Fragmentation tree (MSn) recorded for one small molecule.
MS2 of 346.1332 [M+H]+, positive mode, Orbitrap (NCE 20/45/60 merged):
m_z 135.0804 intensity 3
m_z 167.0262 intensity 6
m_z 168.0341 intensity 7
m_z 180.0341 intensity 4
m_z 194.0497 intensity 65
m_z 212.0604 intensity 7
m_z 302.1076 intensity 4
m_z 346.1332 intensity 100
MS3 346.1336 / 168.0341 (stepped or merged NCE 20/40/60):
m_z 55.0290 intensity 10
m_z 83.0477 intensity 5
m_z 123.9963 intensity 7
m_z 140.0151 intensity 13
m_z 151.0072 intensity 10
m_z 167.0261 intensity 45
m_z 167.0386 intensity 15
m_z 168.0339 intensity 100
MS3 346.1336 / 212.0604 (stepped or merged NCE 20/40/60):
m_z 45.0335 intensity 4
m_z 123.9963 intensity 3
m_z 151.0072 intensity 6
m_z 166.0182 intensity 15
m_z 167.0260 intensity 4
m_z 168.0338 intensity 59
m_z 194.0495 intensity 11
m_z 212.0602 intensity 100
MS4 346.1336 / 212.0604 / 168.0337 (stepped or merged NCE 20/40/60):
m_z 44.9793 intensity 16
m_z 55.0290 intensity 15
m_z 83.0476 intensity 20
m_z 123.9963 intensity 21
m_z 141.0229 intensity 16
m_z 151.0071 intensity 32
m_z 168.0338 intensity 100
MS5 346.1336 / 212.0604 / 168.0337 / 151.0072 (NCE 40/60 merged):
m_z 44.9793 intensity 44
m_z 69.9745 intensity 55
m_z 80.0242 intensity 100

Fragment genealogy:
C16H20N5O2S+, minus C11H14O2 gives C5H6N5S+
C16H20N5O2S+, minus C9H10O gives C7H10N5OS+, minus C2H4O gives C5H6N5S+, minus H3N gives C5H3N4S+
formula	C16H19N5O2S
smiles	C(CO)Sc1nc2c(N)ncnc2n1CCOc1ccc(C)cc1
